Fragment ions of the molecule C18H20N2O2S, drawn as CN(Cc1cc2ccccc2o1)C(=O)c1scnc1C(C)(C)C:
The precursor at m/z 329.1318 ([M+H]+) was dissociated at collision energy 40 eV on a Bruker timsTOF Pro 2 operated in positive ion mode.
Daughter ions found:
77.0393(25)|99.0140(62)|103.0546(24)|
126.0374(39)|131.0495(1000)|139.0450(27)|
141.0121(44)|142.0690(47)|152.0169(44)|
160.0764(42)|183.0589(192)|197.0746(542)|
199.0901(46)|242.0637(24)|272.1109(73)|
329.1325(144)
